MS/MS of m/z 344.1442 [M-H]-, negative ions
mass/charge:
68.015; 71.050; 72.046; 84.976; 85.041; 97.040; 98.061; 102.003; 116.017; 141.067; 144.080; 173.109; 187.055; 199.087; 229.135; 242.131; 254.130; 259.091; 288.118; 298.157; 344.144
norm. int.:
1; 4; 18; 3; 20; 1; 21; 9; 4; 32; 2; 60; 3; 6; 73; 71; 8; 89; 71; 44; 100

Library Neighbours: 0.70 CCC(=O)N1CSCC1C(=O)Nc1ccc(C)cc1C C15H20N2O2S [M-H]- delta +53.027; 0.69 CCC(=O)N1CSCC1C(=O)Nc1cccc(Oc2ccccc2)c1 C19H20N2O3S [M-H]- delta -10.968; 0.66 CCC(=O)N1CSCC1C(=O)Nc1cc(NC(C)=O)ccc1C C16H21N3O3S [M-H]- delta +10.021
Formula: C18H23N3O2S
Smiles: CCC(=O)N1CSCC1C(=O)NCCc1c[nH]c2cc(C)ccc12
Instrument: Bruker timsTOF Pro 2
Collision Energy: stepped 20/40/60 eV
Ccs: 175.9
